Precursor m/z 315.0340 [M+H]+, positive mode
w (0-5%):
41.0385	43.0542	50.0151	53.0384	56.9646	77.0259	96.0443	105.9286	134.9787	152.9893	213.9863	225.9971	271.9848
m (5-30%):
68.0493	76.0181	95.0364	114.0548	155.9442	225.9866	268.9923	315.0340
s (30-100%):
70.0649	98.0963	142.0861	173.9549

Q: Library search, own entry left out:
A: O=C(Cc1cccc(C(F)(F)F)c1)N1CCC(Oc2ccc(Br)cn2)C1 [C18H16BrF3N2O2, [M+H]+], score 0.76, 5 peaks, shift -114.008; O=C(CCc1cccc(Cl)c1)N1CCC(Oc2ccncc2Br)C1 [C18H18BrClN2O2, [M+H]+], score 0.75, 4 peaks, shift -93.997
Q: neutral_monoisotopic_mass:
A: 314.0266
Q: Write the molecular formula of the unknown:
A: C12H15BrN2O3
Q: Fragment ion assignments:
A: 173.9549 C5H5BrNO+, 142.0861 C7H12NO2+, 70.0649 C4H8N+
Q: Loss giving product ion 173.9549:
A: C7H11NO2
Q: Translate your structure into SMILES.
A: CCOC(=O)N1CCC(Oc2ccc(Br)cn2)C1
Q: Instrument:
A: Orbitrap ID-X, MSn scans merged into one pseudo-MS2
Q: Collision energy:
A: NCE 20/30/40/60 merged
